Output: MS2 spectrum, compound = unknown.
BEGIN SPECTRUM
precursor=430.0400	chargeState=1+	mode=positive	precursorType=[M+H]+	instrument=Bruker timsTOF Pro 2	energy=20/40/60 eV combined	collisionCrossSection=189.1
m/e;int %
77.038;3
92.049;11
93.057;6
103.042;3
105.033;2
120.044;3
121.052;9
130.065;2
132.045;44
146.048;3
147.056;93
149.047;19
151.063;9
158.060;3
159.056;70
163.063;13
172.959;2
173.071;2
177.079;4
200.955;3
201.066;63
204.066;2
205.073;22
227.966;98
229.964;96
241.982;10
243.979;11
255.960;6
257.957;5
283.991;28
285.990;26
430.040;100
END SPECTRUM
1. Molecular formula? C19H16BrN3O4
2. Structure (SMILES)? O=C(CCn1ncc(=O)c2ccccc21)Nc1cc2c(cc1Br)OCCO2
